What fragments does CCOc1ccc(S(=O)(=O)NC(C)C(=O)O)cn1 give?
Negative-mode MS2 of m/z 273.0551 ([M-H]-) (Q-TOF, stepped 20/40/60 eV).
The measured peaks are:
high:
122.0612 [C7H8NO-]	186.0230 [C7H8NO3S-]	201.0341 [C7H9N2O3S-]	273.0554 [C10H13N2O5S-]
mid:
76.0200 [C5H2N-]	93.0225 [C5H3NO-]	108.0333	171.9946 [C5H4N2O3S-]	173.0024 [C5H5N2O3S-]
low:
77.9659 [NO2S-]	92.0147 [C5H2NO-]	94.0303 [C5H4NO-]	143.9998 [C4H4N2O2S-]
